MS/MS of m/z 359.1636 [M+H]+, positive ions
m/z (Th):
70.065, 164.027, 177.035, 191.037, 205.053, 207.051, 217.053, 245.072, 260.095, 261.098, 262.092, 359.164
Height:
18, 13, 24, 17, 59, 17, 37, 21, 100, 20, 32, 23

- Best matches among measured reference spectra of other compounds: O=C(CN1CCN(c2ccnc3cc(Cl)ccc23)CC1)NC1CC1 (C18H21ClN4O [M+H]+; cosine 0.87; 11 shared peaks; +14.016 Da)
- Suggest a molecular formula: C19H23ClN4O
- Marker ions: 70.065 = pyrrolinium (proline/pyrrolidine immonium)
- SMILES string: O=C(CN1CCN(c2ccnc3cc(Cl)ccc23)CC1)N1CCCC1
- Instrument: Bruker timsTOF Pro 2
- Which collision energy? 40 eV
- CCS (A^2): 191.3
